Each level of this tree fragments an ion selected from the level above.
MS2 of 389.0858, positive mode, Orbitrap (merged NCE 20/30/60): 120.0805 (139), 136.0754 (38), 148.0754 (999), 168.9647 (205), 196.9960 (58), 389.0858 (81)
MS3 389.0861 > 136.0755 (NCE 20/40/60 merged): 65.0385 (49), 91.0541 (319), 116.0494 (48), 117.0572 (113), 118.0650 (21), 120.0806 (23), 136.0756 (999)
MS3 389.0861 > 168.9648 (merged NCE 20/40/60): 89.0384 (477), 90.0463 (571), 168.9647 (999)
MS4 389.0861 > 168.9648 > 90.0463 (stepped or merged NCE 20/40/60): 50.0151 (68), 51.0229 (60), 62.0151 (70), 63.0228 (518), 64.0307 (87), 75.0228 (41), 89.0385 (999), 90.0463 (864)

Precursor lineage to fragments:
C19H22BrN2O2+ -(C11H12BrNO)-> C8H10NO+
ADDUCT	[M+H]+
FORMULA	C19H21BrN2O2
SMILES	CC(C)(C(=O)NCc1cc2c([nH]c1=O)CCC2)c1ccccc1Br
